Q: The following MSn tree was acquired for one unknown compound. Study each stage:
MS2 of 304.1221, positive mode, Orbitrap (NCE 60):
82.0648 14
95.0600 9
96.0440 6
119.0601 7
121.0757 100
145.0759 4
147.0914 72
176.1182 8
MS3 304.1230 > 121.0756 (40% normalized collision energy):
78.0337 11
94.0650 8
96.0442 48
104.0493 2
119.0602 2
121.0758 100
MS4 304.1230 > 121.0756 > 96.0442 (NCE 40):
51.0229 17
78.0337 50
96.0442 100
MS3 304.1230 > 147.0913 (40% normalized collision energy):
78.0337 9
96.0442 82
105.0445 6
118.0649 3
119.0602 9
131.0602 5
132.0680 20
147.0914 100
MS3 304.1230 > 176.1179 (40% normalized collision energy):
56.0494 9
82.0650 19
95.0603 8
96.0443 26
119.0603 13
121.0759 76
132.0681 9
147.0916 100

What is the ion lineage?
C14H18N5OS+ -(C7H9N3OS)-> C7H9N2+
C14H18N5OS+ -(C5H7N3OS)-> C9H11N2+
C14H18N5OS+ -(C4H4N2OS)-> C10H14N3+
Name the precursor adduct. [M+H]+. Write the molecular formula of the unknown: C14H17N5OS. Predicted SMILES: O=C(CN1CCN(c2ccccn2)CC1)Nc1nccs1.
